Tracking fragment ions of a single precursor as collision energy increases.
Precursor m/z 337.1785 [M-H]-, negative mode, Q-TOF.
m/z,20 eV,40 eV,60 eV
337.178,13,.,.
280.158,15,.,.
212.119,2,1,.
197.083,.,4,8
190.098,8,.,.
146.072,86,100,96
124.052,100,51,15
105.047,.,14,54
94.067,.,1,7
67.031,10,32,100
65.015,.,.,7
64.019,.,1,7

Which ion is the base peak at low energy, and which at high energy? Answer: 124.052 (C5H6N3O-) and 67.031 (C3H3N2-), respectively.
- Key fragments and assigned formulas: 280.158 C16H18N5-, 146.072 C8H8N3-, 124.052 C5H6N3O-, 105.047 C6H5N2-, 67.031 C3H3N2-
- State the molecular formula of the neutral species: C18H22N6O
- 2D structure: CNC(=O)c1ccn(C2CCCN(c3cc(C)nc(C)c3C#N)C2)n1
